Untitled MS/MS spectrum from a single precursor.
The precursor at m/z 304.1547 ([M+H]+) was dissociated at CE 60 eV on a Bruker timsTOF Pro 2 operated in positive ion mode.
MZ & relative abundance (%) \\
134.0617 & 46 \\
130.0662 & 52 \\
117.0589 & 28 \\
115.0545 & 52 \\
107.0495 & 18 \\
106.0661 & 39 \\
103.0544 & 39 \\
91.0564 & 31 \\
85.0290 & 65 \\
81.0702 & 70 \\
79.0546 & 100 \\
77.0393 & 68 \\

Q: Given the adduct [M+H]+, what is the neutral mass? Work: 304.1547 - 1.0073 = 303.1474 Da.
Tolerance 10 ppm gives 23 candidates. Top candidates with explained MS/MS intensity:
C10H21N7O2S -1.1 ppm, 83%
C17H21NO4 +1.2 ppm, 100%
C15H18FN5O -7.0 ppm, 100%
C17H22ClN3 -9.2 ppm, 89%
Coverage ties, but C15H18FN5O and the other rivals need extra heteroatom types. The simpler C17H21NO4 is right (+1.2 ppm; RDBE 8).
Subformula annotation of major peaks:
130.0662 C9H8N+, loss of C8H14O4
85.0290 C4H5O2+, loss of C13H17NO2
81.0702 C6H9+, loss of C11H13NO4
79.0546 C6H7+, loss of C11H15NO4
77.0393 C6H5+, loss of C11H17NO4; phenyl
Proposed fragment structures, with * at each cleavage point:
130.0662 *Nc1ccc(C2CC2*)cc1
85.0290 *C1CC1C(=O)O
79.0546 *c1ccc(*)cc1
77.0393 *c1ccc(*)cc1
The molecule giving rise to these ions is O=C(CCC1CCCO1)Nc1ccc(C2CC2C(=O)O)cc1 (C17H21NO4).
